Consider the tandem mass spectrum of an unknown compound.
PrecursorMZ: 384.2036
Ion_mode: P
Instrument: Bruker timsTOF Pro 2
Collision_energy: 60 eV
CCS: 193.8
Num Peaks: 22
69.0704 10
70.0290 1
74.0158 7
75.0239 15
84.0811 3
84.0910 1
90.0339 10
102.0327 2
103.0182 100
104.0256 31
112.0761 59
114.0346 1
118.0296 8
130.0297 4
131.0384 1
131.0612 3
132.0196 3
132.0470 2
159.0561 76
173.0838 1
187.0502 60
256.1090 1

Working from [M+H]+: M = 384.2036 - 1.0073 = 383.1963 Da.
53 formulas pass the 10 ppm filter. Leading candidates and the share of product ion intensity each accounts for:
C17H26FN5O4 -1.5 ppm, 85%
C20H25N5O3 +1.5 ppm, 99%
C15H26ClN9O +3.8 ppm, 99%
C14H26N9O2P +4.2 ppm, 99%
C15H34ClN5S2 +5.0 ppm, 90%
Coverage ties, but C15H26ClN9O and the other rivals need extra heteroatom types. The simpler C20H25N5O3 is right (+1.5 ppm; RDBE 11).
Interpreting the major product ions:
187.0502 C10H7N2O2+, loss of C10H19N3O
159.0561 C9H7N2O+, loss of C11H19N3O2
112.0761 C6H10NO+, loss of C14H16N4O2
103.0182 C7H3O+, loss of C13H23N5O2
90.0339 C6H4N+, loss of C14H22N4O3
75.0239 C6H3+, loss of C14H23N5O3
69.0704 C5H9+, loss of C15H17N5O3
Q: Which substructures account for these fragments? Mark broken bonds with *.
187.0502 *C(=O)c1ccc(-c2nc(C)no2)cc1
159.0561 *c1ccc(-c2nc(C)no2)cc1
112.0761 *C(=O)N1CCCCC1
103.0182 *C(=O)c1ccc(*)cc1
It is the C20H25N5O3 compound drawn as Cc1noc(-c2ccc(C(=O)N3CCN(C(=O)N4CCCCC4)CC3)cc2)n1.
